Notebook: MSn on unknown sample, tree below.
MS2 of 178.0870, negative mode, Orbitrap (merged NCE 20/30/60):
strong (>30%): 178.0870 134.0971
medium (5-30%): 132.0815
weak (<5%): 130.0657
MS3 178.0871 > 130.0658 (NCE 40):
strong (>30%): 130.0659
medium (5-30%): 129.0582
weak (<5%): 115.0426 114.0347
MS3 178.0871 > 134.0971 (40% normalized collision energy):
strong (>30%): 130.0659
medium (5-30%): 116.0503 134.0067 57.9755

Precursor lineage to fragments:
C10H12NO2- -(CH4O2)-> C9H8N-
C10H12NO2- -(CO2)-> C9H12N-
1. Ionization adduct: [M-H]-
2. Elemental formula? C10H13NO2
3. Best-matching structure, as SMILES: Cc1cccc(C)c1NCC(=O)O
